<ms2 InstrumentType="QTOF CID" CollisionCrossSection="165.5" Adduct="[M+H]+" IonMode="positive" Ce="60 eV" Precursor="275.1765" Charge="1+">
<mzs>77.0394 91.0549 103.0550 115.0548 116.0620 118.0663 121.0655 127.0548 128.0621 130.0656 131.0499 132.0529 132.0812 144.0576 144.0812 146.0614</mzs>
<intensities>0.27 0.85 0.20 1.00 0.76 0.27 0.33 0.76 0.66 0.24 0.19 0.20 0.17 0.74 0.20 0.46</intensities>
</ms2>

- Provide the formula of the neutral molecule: C16H22N2O2
- Tentative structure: COc1cccc(C2C(NC(C)=O)CCN2C2CC2)c1
